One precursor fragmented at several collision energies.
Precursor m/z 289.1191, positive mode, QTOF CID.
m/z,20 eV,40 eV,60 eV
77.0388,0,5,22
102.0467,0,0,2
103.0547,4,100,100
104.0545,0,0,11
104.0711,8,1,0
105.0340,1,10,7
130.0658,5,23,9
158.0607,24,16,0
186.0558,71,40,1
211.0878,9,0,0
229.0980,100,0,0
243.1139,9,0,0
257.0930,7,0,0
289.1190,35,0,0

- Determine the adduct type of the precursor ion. [M+H]+
- Peak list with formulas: 229.0980 C13H13N2O2+; 186.0558 C11H8NO2+; 158.0607 C10H8NO+; 130.0658 C9H8N+; 77.0388 C6H5+
- Identify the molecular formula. C15H16N2O4
- Can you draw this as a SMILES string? COC(=O)C(C)NC(=O)Cc1coc(-c2ccccc2)n1
